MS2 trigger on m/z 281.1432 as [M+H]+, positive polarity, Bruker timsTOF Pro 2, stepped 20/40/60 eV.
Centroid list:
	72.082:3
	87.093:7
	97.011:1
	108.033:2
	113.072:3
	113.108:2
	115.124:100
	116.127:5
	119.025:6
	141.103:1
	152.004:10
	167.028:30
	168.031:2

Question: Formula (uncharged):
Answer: C13H20N4OS
Question: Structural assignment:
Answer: C1CN(C(=O)Nc2ccnc(SC)c2)CCCN1C
Question: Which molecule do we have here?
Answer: 4-methyl-N-[2-(methylsulfanyl)pyridin-4-yl]-1,4-diazepane-1-carboxamide
